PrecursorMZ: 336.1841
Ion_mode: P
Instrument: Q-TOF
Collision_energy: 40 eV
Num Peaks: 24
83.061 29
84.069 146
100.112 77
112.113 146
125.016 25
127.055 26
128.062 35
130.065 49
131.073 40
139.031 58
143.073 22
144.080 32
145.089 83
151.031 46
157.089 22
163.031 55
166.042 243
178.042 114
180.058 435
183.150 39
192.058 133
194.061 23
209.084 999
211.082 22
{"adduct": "[M+H]+", "neutral_mass": "335.1764", "fragments": "209.084 C11H14ClN2+; 180.058 C10H11ClN+; 166.042 C9H9ClN+; 112.113 C7H14N+; 84.069 C4H8N2+", "formula": "C18H26ClN3O", "rdbe": "7", "smiles": "C1NCCN(CC(=O)N2CCC(C)CC2)C1c1cccc(Cl)c1"}
